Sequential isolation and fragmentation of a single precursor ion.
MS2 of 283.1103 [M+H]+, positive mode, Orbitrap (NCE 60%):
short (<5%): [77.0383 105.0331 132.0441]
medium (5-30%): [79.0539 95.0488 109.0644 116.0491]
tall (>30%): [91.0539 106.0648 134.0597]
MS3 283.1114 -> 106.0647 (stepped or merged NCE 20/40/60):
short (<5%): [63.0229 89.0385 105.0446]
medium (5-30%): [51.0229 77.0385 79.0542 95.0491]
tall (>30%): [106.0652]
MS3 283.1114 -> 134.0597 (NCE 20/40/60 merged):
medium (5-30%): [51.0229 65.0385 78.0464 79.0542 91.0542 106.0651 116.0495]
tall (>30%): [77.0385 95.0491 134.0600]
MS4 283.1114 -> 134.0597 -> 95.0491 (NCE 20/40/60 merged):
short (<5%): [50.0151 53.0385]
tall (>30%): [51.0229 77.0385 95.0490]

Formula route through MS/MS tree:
C13H19N2O3S+ -(C6H11NO3S)-> C7H8N+
C13H19N2O3S+ -(C5H11NO2S)-> C8H8NO+ -(C2HN)-> C6H7O+
Q: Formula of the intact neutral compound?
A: C13H18N2O3S
Q: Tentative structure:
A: CNc1ccccc1C(=O)N(C)C1CCS(=O)(=O)C1
